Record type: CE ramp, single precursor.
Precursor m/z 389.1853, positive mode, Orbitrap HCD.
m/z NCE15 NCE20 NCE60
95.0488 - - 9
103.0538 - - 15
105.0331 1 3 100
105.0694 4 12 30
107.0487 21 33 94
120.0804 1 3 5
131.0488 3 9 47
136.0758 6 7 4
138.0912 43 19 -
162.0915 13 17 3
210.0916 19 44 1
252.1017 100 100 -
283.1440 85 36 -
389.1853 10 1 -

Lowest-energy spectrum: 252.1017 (C16H14NO2+) on top. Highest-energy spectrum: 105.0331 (C7H5O+) on top.
1. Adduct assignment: [M+H]+
2. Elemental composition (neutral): C24H24N2O3
3. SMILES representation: CN(Cc1ccc(O)cc1)C(=O)CC(NC(=O)c1ccccc1)c1ccccc1
